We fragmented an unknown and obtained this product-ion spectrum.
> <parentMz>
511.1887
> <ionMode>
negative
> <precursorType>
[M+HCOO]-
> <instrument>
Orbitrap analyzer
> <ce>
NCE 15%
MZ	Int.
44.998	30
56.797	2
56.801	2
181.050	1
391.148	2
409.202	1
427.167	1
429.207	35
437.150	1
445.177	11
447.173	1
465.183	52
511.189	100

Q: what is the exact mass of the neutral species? 466.1922
Determine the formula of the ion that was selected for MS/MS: C26H33ClFO7-
Peak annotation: 465.183 C25H31ClFO5-; 429.207 C25H30FO5-; 44.998 CHO2-
What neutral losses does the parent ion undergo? CH2O2 (formic acid from the adduct) to 465.183
Deduce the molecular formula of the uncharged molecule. C25H32ClFO5
Which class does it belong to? Steroids and steroid derivatives / Pregnane steroids
Name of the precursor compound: Clobetasol propionate
Molecular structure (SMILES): CCC(=O)OC1(C(=O)CCl)C(C)CC2C3CCC4=CC(=O)C=CC4(C)C3(F)C(O)CC21C
